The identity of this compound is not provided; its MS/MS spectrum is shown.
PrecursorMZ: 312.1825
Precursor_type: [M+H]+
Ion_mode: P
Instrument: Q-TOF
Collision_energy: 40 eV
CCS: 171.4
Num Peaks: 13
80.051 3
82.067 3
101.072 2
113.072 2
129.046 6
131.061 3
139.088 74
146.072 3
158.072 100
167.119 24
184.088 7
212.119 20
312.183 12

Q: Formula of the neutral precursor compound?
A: C17H21N5O
Q: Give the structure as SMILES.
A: C1CN(C2CCN(c3ncnc4ccccc34)CC2)C(=O)N1C
